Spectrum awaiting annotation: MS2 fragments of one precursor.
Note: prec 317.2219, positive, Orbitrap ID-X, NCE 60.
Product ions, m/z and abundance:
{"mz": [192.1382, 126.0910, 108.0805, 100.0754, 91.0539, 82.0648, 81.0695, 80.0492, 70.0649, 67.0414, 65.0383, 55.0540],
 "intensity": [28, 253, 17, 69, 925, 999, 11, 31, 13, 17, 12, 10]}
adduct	[M+H]+
formula	C19H28N2O2
smiles	C(OCC1CCN(C(=O)CCC2CCNC2)C1)c1ccccc1
